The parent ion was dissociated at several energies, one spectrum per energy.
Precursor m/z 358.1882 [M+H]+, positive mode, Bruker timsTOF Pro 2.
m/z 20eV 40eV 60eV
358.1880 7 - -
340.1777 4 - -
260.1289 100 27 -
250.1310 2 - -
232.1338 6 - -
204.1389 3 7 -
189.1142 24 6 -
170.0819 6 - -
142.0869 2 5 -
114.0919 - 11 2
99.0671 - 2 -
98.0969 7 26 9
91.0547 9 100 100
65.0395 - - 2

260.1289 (C15H18NO3+) is most intense at low collision energy but is overtaken by 91.0547 (C7H7+) at high collision energy.
Question: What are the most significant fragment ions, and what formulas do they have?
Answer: 260.1289 C15H18NO3+; 114.0919 C6H12NO+; 98.0969 C6H12N+; 91.0547 C7H7+
Question: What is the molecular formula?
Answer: C18H23N5O3
Question: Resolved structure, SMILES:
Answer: Cn1ncnc1NC(=O)CN1CCCCC(OCc2ccccc2)C1=O
